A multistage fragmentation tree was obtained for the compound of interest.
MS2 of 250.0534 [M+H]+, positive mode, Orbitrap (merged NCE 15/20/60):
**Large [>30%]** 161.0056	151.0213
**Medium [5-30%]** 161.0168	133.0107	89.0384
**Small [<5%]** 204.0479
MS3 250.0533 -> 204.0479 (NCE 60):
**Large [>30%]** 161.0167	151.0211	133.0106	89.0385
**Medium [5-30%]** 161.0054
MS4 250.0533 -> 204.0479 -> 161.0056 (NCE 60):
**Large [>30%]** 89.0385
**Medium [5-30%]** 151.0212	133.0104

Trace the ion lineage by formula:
C12H12NO3S+ -(CH2O2)-> C11H10NOS+ -(C2H5N)-> C9H5OS+
FORMULA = C12H11NO3S
SMILES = CC(NC(=O)c1ccc2sccc2c1)C(=O)O
